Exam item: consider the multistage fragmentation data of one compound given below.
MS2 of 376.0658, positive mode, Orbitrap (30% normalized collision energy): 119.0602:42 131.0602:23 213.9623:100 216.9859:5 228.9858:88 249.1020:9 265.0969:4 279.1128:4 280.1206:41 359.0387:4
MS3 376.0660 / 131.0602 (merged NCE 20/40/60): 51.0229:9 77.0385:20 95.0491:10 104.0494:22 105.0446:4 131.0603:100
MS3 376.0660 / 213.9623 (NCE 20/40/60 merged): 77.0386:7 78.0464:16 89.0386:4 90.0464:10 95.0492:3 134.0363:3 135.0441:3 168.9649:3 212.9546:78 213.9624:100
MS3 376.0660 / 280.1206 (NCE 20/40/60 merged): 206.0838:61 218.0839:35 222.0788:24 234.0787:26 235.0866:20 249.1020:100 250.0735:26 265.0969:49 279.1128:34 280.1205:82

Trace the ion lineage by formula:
C17H19BrN3O2+, minus C9H12BrNO2 gives C8H7N2+
C17H19BrN3O2+, minus C9H12N3 gives C8H7BrO2+
C17H19BrN3O2+, minus BrH3N gives C17H16N2O2+
Adduct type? [M+H]+
Which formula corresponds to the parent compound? C17H18BrN3O2
Annotated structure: COc1cc(Br)cc(CNCc2nc3ccccc3[nH]2)c1OC
